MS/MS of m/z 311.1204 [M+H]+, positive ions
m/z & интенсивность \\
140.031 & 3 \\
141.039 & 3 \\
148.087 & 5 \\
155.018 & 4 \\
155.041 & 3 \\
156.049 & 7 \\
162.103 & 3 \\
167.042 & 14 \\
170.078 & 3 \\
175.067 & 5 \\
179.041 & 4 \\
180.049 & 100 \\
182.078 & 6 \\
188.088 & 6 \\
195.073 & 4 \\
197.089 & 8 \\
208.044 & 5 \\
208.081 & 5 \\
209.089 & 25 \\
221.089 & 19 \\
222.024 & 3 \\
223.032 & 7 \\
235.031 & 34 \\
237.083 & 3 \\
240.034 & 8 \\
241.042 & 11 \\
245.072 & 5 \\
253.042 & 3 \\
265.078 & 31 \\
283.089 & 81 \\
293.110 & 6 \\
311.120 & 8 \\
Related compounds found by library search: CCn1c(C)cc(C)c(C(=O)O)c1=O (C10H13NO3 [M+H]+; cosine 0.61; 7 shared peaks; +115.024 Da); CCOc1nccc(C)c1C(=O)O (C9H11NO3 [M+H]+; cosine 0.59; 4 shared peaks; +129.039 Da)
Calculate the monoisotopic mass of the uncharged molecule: 310.1129
Candidate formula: C15H16F2N2O3
Translate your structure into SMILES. CCCNc1c(F)cc2c(=O)c(C(=O)O)cn(CC)c2c1F
MS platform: Orbitrap ID-X
Which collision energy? NCE 60%
